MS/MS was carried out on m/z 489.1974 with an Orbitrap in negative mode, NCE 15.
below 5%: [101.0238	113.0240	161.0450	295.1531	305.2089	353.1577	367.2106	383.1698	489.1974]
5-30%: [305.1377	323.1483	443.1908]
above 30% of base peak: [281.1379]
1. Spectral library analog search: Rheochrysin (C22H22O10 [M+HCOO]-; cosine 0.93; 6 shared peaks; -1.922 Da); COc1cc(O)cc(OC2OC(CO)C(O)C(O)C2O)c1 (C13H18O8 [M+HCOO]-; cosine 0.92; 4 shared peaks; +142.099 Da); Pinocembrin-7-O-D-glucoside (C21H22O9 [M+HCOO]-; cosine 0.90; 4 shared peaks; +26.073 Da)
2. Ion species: [M+HCOO]-
3. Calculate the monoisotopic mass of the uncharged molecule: 444.1995
4. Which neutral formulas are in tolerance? C15H30F6N4O2S (-0.4 ppm), C21H32O10 (-0.8 ppm), C24H35Cl2FO2 (-1.4 ppm), C11H29F4N8O4P (+1.5 ppm), C20H30F2N4O3S (-3.3 ppm); 81 CHNOPSFCl formulas within 5 ppm
5. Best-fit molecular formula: C21H32O10
6. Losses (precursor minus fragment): CH2O2 (formic acid from the adduct) to 443.1908
7. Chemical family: Prenol lipids / Sesquiterpenoids
8. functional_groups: ester, alcohol, glycoside
9. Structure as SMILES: CC(C=CC1(O)C2(C)COC1(C)CC(O)C2)=CC(=O)OC1OC(CO)C(O)C(O)C1O
